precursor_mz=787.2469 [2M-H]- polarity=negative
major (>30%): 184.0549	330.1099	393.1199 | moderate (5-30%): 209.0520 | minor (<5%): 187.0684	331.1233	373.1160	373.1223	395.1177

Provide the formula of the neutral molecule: C18H20F2N4O2S
Peak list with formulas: 184.0549 C7H10N3OS-
Please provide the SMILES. O=C(Nc1nnc(C2CCOCC2)s1)NC1(c2ccc(F)cc2F)CCC1
MS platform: Bruker timsTOF Pro 2
Energy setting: 20/40/60 eV combined
CCS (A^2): 289.2
